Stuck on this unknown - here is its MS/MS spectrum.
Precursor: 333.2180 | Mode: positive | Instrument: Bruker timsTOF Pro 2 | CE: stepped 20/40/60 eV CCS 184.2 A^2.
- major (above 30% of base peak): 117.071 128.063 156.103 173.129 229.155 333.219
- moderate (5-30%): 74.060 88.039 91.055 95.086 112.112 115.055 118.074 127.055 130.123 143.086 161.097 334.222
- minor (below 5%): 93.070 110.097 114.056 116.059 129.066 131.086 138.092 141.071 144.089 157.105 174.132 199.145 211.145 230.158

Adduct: [M+H]+
Neutral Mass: 332.2100
Precursor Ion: C19H29N2O3+
Fragments: 173.129 C8H17N2O2+; 156.103 C8H14NO2+; 117.071 C9H9+
Diagnostic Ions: 91.055 = benzyl/tropylium
Formula: C19H28N2O3
Rdbe: 7
Groups: alcohol, urea, benzene ring, piperidine
Smiles: CC1CC(CO)CN(C(=O)NC2CCOC(c3ccccc3)C2)C1
